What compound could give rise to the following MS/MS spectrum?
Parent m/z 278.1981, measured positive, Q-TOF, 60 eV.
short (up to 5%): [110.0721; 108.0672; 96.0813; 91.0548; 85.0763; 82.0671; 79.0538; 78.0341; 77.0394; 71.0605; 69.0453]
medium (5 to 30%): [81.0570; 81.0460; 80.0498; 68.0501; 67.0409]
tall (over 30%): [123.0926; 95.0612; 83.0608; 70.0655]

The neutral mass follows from [M+H]+ as 278.1981 - 1.0073 = 277.1908 Da.
For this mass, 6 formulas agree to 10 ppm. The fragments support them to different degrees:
C14H23N5O +2.0 ppm, 99%
C11H24FN5O2 -2.1 ppm, 95%
C12H28N3O2P -3.9 ppm, 66%
C13H27NO5 +6.9 ppm, 23%
Since C14H23N5O explains more fragment intensity than any rival, it was chosen (+2.0 ppm, RDBE 6).
With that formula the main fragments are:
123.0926 C7H11N2+, loss of C7H13N3O
95.0612 C5H7N2+, loss of C9H17N3O
83.0608 C4H7N2+, loss of C10H17N3O
70.0655 C4H8N+, loss of C10H16N4O
68.0501 C4H6N+, loss of C10H18N4O
Each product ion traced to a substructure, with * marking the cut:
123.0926 *C(C)Cn1cc(C)cn1
95.0612 *Cn1cc(C)cn1
83.0608 *n1cc(C)cn1
70.0655 *CNC(C)C*
Answer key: [(5-butyl-1,2,4-oxadiazol-3-yl)methyl][1-(4-methyl-1H-pyrazol-1-yl)propan-2-yl]amine (C14H23N5O); SMILES CCCCc1nc(CNC(C)Cn2cc(C)cn2)no1
Isomeric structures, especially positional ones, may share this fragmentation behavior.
